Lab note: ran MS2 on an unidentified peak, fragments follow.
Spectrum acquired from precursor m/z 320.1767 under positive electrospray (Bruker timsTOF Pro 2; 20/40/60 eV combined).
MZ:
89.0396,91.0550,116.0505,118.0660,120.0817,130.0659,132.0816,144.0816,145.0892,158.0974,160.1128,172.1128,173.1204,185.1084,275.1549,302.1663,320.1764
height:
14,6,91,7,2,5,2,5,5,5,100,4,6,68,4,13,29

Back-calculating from [M+H]+, 320.1767 - 1.0073 yields a neutral mass of 319.1694 Da.
22 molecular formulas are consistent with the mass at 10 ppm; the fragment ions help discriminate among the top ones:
C17H22FN3O2 -0.6 ppm, 100%
C20H21N3O +3.0 ppm, 100%
C17H25N3OS -7.6 ppm, 95%
C13H18FN9 +7.8 ppm, 95%
Candidate C20H21N3O preferred (+3.0 ppm, RDBE 12); candidates such as C17H22FN3O2 achieve the same coverage only with more heteroatom kinds.
Formulas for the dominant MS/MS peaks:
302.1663 C20H20N3+, loss of water (H2O)
185.1084 C12H13N2+, loss of C8H9NO
160.1128 C11H14N+, loss of C9H8N2O
116.0505 C8H6N+, loss of C12H16N2O
89.0396 C7H5+, loss of C13H17N3O
Fragment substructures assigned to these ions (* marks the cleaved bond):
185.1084 *CCCC(*)NCc1cccc(C#N)c1
116.0505 *Cc1cccc(C#N)c1
89.0396 *c1ccc(C)cc1
Top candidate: 3-({[1-(4-methylphenyl)-2-oxopiperidin-3-yl]amino}methyl)benzonitrile, C20H21N3O, SMILES Cc1ccc(N2CCCC(NCc3cccc(C#N)c3)C2=O)cc1
